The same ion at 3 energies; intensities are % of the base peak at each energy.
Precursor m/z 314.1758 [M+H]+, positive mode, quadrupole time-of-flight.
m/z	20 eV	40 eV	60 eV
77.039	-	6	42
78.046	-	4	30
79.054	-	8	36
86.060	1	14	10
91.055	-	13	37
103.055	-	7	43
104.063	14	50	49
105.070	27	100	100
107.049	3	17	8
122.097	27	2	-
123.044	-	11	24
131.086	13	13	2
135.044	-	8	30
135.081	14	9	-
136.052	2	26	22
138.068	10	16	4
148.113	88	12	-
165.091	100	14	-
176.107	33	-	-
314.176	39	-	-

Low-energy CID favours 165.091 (C10H13O2+), whereas high-energy CID favours 105.070 (C8H9+).
Question: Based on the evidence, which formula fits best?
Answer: C19H23NO3
Question: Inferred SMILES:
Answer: COc1cc(C)ccc1OC(C)C(=O)NCCc1ccccc1
